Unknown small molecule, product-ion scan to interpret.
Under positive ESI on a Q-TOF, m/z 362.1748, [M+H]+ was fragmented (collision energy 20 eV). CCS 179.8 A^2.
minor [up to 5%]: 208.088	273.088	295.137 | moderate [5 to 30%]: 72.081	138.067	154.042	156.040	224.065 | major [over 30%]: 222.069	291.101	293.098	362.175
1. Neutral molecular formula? C18H24ClN5O
2. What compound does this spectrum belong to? N-[2-(2-chlorophenyl)-2-(pyrrolidin-1-yl)ethyl]-4-(1H-1,2,4-triazol-1-yl)butanamide
3. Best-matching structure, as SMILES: O=C(CCCn1cncn1)NCC(c1ccccc1Cl)N1CCCC1
